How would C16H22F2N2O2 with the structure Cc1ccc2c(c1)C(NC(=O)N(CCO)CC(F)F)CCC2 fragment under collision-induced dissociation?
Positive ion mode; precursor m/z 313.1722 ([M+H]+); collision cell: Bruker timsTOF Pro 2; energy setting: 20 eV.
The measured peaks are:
+++ [30-100%]: 145.1019 126.0731 [C4H10F2NO+]
++ [5-30%]: 313.1730 [C16H23F2N2O2+] 169.0791 [C5H11F2N2O2+] 108.0627 [C4H8F2N+]
Collision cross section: 171.3
